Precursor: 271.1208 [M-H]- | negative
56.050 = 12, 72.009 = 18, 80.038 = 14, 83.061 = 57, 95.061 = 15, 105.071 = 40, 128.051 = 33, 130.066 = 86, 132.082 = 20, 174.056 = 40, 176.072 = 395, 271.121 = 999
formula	C14H16N4O2
fragments	176.072 C10H10NO2-, 130.066 C9H8N-, 105.071 C8H9-
rdbe	9
smiles	c1cccc2c1CC(C(=O)O)N(Cc1cn(C)nn1)C2
name	2-[(1-methyl-1H-1,2,3-triazol-4-yl)methyl]-1,2,3,4-tetrahydroisoquinoline-3-carboxylic acid
instrument	Orbitrap ID-X, MSn scans merged into one pseudo-MS2
collision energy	NCE 20/30/40/60 merged
